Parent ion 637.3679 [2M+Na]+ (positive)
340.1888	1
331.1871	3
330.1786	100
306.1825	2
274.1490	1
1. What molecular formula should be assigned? C16H25N3O3
2. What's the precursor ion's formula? C32H50N6NaO6+
3. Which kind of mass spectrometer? Bruker timsTOF Pro 2
4. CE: 20/40/60 eV combined
5. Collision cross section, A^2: 247.5
